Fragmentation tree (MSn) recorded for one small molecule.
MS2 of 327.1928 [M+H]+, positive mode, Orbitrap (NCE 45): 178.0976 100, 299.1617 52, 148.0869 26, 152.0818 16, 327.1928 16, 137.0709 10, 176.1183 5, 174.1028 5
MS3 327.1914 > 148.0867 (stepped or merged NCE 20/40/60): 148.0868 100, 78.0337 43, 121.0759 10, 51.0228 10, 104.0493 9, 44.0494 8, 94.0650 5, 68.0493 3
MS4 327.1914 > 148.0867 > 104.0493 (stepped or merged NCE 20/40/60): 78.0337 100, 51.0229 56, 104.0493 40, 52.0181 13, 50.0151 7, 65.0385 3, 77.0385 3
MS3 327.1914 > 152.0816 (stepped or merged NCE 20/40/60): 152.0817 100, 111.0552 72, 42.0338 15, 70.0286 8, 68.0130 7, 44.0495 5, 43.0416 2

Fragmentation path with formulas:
C17H23N6O+ -(C9H13N3O)-> C8H10N3+ -(CH4N2)-> C7H6N+
C17H23N6O+ -(C10H13N3)-> C7H10N3O+
Q: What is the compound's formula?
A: C17H22N6O
Q: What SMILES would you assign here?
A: COc1cc(N2CCN(c3cc(C4CCC4)ncn3)CC2)ncn1
Q: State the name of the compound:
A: 4-cyclobutyl-6-[4-(6-methoxypyrimidin-4-yl)piperazin-1-yl]pyrimidine
